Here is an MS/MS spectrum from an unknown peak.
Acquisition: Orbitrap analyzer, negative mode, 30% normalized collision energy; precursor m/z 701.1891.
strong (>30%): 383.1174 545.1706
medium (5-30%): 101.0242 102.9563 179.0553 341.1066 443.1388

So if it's [M+Cl]-, the molecule itself is 701.1891 - 34.9694 = 666.2197 Da.
572 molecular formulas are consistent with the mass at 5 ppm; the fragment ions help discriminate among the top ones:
C27H36Cl2N10O6 +0.1 ppm, 92%
C26H36F2N4O14 +0.1 ppm, 92%
C37H37ClF2O7 +0.2 ppm, 92%
C24H42O21 -3.2 ppm, 92%
Equal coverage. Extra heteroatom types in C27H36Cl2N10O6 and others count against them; C24H42O21 stands (-3.2 ppm, RDBE 4).
Interpretation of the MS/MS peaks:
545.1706 C20H33O17-, loss of C4H9ClO4
443.1388 C16H27O14-, loss of C8H15ClO7
383.1174 C14H23O12-, loss of C10H19ClO9
341.1066 C12H21O11-, loss of C12H21ClO10
179.0553 C6H11O6-, loss of C18H31ClO15
101.0242 C4H5O3-, loss of C20H37ClO18
Substructures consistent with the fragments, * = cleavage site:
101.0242 *C(O)C(O)C(*)CO
It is Isomaltotetraose, C24H42O21; SMILES string OC1C(O)C(COC2OC(CO)C(O)C(O)C2O)OC(OCC2OC(OCC3OC(O)C(O)C(O)C3O)C(O)C(O)C2O)C1O.
Pathway/superclass/class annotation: Carbohydrates; Saccharides; Polysaccharides
Has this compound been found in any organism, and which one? Lentinula edodes
